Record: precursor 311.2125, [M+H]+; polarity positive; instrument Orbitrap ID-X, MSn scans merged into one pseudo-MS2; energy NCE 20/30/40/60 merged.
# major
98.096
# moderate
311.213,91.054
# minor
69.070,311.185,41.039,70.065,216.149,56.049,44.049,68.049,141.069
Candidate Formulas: C12H28ClFN6 (+1.4 ppm), C20H26N2O (+2.3 ppm), C18H31O2P (-3.0 ppm), C10H27FN8S (-3.6 ppm), C19H31ClO (-3.6 ppm); 8 CHNOPSFCl formulas within 5 ppm
Formula: C20H26N2O
Fragments: 98.096 C6H12N+; 91.054 C7H7+; 70.065 C4H8N+; 69.070 C5H9+; 41.039 C3H5+
Smiles: c1ccc(COc2cccc(CNCC3CCNCC3)c2)cc1
